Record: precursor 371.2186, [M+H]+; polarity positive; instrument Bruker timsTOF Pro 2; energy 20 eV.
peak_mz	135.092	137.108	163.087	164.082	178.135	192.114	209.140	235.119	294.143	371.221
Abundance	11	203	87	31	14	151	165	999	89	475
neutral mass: 370.2117
candidate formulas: C19H26N6O2 (-1.1 ppm), C12H31N6O5P (+5.3 ppm), C17H33F2O4P (+7.8 ppm); 48 CHNOPSFCl formulas within 10 ppm
formula: C19H26N6O2
fragments: 235.119 C11H15N4O2+, 209.140 C10H17N4O+, 192.114 C10H14N3O+, 164.082 C8H10N3O+, 163.087 C9H11N2O+, 137.108 C8H13N2+
smiles: Cc1cc(CNC(=O)NC2CCCN(c3nccn(C)c3=O)C2)cc(C)n1
